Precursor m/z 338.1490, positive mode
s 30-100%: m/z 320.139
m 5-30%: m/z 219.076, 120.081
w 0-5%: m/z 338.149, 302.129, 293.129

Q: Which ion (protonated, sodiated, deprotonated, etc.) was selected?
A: [M+H]+
Q: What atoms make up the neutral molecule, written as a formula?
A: C19H19N3O3
Q: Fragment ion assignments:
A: 320.139 C19H18N3O2+; 120.081 C8H10N+
Q: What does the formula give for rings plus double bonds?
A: 12
Q: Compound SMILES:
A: c1(C(=O)Nc2cc(CO)ccc2C)cc(-c2cccc(OC)c2)n[nH]1
Q: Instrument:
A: Orbitrap ID-X
Q: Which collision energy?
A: NCE 15%
